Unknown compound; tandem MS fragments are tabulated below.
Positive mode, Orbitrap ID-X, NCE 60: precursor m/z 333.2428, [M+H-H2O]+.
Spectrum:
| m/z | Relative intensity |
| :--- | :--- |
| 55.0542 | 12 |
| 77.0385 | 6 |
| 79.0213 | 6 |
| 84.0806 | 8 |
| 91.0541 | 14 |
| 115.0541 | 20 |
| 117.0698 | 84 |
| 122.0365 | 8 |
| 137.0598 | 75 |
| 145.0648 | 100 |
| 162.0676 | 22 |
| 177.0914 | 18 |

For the [M+H-H2O]+ case the neutral comes to 333.2428 + 17.0033 = 350.2461 Da.
We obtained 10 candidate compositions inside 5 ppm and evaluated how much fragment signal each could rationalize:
C14H34N6O2S -0.9 ppm, 20%
C21H34O4 +1.1 ppm, 96%
C16H35ClN4O2 +3.5 ppm, 39%
C15H35N4O3P +4.0 ppm, 14%
Fragment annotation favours C21H34O4, with a +1.1 ppm error and RDBE of 5.
MS2 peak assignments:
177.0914 C11H13O2+, loss of C10H20O
162.0676 C10H10O2+, loss of C11H23O
145.0648 C10H9O+, loss of C11H24O2
137.0598 C8H9O2+, loss of C13H24O
122.0365 C7H6O2+, loss of C14H27O
117.0698 C9H9+, loss of C12H24O3
115.0541 C9H7+, loss of C12H26O3
91.0541 C7H7+, loss of C14H26O3; benzyl/tropylium
55.0542 C4H7+, loss of C17H26O3
How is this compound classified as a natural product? Polyketides / Aromatic polyketides / Catechols with side chains
Literature-reported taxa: Zingiber officinale, Zingiber zerumbet
The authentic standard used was 10-Gingerol, C21H34O4, SMILES C(C(=O)CCc1ccc(O)c(OC)c1)C(O)CCCCCCCCC.
